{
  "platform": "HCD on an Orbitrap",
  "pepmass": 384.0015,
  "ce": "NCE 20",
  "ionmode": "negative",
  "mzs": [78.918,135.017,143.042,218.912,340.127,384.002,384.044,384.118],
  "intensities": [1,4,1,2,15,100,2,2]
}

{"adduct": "[M-H]-", "formula": "C14H16BrN3O3S", "precursor_ion": "C14H15BrN3O3S-", "smiles": "O=S(=O)(Nc1cnn(CC2CCCO2)c1)c1cccc(Br)c1"}
